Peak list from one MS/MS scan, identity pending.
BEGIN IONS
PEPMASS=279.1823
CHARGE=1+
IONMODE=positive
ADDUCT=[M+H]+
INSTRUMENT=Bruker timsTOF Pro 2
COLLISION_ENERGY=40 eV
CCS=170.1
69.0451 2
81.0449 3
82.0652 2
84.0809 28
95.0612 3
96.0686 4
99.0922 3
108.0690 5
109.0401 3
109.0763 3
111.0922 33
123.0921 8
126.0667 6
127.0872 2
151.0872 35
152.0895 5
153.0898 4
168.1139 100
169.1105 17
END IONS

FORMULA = C14H22N4O2
SMILES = CC(C)c1nccn1CC(=O)NC1CCCCNC1=O
NAME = N-(2-oxoazepan-3-yl)-2-[2-(propan-2-yl)-1H-imidazol-1-yl]acetamide
